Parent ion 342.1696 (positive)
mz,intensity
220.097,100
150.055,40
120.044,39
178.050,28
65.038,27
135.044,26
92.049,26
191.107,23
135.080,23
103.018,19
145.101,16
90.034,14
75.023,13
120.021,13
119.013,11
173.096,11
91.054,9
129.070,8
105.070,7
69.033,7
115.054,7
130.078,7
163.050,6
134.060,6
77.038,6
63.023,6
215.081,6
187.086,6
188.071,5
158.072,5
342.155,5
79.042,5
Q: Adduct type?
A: [M+H]+
Q: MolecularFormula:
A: C20H23NO4
Q: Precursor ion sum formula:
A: C20H24NO4+
Q: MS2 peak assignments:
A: 220.097 C12H14NO3+; 178.050 C9H8NO3+; 150.055 C8H8NO2+; 135.044 C8H7O2+; 120.044 C7H6NO+
Q: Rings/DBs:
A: 10
Q: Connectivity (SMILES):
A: COC(=O)c1cccc(NC(=O)CCCOc2ccc(C)cc2C)c1
Q: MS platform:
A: Orbitrap ID-X, MSn scans merged into one pseudo-MS2
Q: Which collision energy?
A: stepped or merged NCE 15/20/30/40/60
